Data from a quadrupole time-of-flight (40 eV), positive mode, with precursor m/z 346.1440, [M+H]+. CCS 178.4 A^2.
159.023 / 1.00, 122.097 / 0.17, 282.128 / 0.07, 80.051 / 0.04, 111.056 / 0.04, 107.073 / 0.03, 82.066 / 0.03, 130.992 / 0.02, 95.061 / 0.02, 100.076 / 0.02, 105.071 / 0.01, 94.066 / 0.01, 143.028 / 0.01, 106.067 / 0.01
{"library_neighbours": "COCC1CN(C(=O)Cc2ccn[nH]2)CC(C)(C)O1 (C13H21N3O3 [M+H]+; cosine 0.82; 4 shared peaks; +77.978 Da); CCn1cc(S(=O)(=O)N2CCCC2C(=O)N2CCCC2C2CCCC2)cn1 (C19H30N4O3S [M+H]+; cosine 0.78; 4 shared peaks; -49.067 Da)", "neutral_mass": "345.1358", "candidate_formulas": "C14H23N3O5S (+2.6 ppm), C13H28ClNO5S (-2.7 ppm), C12H25F2N3O2S2 (+3.2 ppm), C15H16FN7O2 (+5.1 ppm); 65 CHNOPSFCl formulas within 10 ppm", "formula": "C14H23N3O5S", "fragments": "282.128 C13H20N3O2S+, 122.097 C8H12N+, 80.051 C5H6N+", "smiles": "CCn1cc(S(=O)(=O)N2CCC(O)(C(C)(C)C(=O)O)CC2)cn1", "name": "2-{1-[(1-ethyl-1H-pyrazol-4-yl)sulfonyl]-4-hydroxypiperidin-4-yl}-2-methylpropanoic acid"}
